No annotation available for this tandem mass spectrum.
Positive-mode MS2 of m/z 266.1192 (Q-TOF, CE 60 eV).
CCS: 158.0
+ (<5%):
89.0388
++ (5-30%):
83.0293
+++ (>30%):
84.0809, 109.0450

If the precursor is [M+H]+, then M = 266.1192 - 1.0073 = 265.1119 Da.
Accurate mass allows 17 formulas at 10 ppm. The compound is C14H16FNO3 (+1.9 ppm, 7 rings plus double bonds).
Fragment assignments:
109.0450 C7H6F+, loss of C7H11NO3; fluorobenzyl
84.0809 C5H10N+, loss of C9H7FO3; tetrahydropyridinium (piperidine type)
Annotation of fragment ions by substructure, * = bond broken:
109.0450 *Cc1ccc(F)cc1
84.0809 *C1CCCCN1*
Annotation: O=C(O)C1CCCCN1C(=O)Cc1ccc(F)cc1, C14H16FNO3
